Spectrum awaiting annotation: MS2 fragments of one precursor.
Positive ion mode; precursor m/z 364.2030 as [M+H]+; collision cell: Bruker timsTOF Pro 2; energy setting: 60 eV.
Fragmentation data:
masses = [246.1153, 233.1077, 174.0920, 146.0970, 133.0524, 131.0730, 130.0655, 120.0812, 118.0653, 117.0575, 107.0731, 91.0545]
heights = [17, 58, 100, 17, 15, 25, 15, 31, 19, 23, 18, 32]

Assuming [M+H]+, what neutral mass results? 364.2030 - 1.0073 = 363.1957 Da.
10 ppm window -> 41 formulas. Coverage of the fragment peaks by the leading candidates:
C20H30NO3P -1.7 ppm, 100%
C13H27FN7O2P +2.6 ppm, 95%
C22H25N3O2 +2.9 ppm, 100%
C15H22FN9O +7.1 ppm, 100%
Coverage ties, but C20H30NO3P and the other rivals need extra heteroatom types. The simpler C22H25N3O2 is right (+2.9 ppm; RDBE 12).
Explaining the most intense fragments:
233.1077 C16H13N2+, loss of C6H13NO2
174.0920 C11H12NO+, loss of C11H14N2O
131.0730 C9H9N+, loss of C13H17N2O2
120.0812 C8H10N+, loss of C14H16N2O2
118.0653 C8H8N+, loss of C14H18N2O2
117.0575 C8H7N+, loss of C14H19N2O2
91.0545 C7H7+, loss of C15H19N3O2
Parts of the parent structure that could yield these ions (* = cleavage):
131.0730 *CCN(*)c1ccc(C)cc1
120.0812 *CN(*)c1ccc(C)cc1
118.0653 *CN(*)c1ccc(C)cc1
117.0575 *CN(*)c1ccc(C)cc1
ID: Cc1ccc(N2CCC(Nc3cc(C(=O)NC4CC4)ccc3C)C2=O)cc1  FORMULA: C22H25N3O2
